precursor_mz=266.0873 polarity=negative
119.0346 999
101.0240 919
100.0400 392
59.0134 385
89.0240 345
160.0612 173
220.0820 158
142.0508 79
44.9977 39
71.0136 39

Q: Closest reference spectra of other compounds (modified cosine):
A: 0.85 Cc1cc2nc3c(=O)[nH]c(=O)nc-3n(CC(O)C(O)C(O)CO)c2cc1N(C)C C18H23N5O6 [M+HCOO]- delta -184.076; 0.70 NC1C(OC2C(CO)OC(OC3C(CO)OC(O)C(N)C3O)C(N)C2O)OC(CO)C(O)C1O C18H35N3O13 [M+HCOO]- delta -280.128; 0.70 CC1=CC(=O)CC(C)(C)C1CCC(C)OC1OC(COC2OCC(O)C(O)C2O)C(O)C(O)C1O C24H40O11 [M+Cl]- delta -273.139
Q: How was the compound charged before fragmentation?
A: [M+HCOO]-
Q: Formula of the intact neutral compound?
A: C8H15NO6
Q: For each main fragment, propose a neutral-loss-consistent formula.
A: 119.0346 C4H7O4-, 101.0240 C4H5O3-, 100.0400 C4H6NO2-
Q: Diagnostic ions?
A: 59.0134 = acetate or sugar cross-ring ion
Q: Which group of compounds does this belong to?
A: Organic oxygen compounds > Organooxygen compounds > Carbohydrates and carbohydrate conjugates
Q: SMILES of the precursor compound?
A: C1(O)C(CO)OC(O)C(NC(C)=O)C1O
Q: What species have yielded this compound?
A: Homo sapiens, Escherichia coli, Caenorhabditis elegans
Q: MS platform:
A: Orbitrap ID-X
Q: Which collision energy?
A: NCE 15%
